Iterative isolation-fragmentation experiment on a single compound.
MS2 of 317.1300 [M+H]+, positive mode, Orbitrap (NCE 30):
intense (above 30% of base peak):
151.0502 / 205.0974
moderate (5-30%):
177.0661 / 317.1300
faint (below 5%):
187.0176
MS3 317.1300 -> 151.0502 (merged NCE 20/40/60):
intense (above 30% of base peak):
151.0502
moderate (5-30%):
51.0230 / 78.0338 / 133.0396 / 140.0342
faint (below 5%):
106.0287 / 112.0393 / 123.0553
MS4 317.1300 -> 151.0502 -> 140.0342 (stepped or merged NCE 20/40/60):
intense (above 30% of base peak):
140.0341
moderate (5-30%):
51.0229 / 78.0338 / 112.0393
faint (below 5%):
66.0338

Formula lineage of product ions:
C17H18FN2O3+ -(C10H11FO)-> C7H7N2O2+
- Elemental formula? C17H17FN2O3
- Compound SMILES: O=C(O)c1ccc(N2CCC(Oc3ccc(F)cc3)CC2)nc1
